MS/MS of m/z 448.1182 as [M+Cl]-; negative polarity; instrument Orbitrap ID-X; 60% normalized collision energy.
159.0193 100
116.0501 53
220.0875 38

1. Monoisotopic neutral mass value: 413.1488
2. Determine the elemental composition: C23H19N5O3
3. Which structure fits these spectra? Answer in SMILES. COC(=O)Nc1ccc(NC(=O)c2cn(-c3ccccc3)nc2-c2cccnc2)cc1
